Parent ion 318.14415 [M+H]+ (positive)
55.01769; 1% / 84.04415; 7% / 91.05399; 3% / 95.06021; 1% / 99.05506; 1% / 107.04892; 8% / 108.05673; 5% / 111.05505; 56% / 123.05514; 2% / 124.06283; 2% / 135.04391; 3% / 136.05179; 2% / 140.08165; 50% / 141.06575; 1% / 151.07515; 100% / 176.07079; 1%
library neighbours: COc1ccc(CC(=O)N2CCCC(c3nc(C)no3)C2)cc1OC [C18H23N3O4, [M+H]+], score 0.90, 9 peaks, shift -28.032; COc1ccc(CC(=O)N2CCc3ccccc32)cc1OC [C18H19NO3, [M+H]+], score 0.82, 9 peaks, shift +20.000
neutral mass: 317.1376
formula: C16H19N3O4
fragments: 151.07515 C9H11O2+, 140.08165 C6H10N3O+, 111.05505 C5H7N2O+, 107.04892 C7H7O+, 91.05399 C7H7+
diagnostic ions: 107.04892 = hydroxybenzyl, 91.05399 = benzyl/tropylium
smiles: COc1ccc(CC(=O)NCc2nc(=O)cc(C)[nH]2)cc1OC
instrument: Orbitrap ID-X
collision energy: NCE 60
